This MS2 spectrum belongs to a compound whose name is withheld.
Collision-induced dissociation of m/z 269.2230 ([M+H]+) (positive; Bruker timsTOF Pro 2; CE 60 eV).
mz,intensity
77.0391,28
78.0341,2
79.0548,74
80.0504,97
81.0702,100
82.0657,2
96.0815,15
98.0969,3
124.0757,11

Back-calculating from [M+H]+, 269.2230 - 1.0073 yields a neutral mass of 268.2157 Da.
Even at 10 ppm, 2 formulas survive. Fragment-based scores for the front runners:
C15H28N2O2 +2.4 ppm, 91%
C8H25FN8O +8.2 ppm, 29%
On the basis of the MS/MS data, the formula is C15H28N2O2 (+2.4 ppm; 3 rings and double bonds).
Product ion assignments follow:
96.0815 C6H10N+, loss of C9H19NO2
81.0702 C6H9+, loss of C9H20N2O2
80.0504 C5H6N+, loss of C10H23NO2
79.0548 C6H7+, loss of C9H22N2O2
77.0391 C6H5+, loss of C9H24N2O2
In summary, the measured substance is CCOC(CCNC(=O)N1CC2CCC1C2)C(C)C, of composition C15H28N2O2.
